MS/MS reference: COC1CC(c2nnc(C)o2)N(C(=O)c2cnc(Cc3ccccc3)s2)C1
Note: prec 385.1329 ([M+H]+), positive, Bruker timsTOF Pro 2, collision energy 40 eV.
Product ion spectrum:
- 91.0547/15 "C7H7+"
- 174.0375/75 "C10H8NS+"
- 202.0326/100 "C11H8NOS+"
CCS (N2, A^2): 191.7
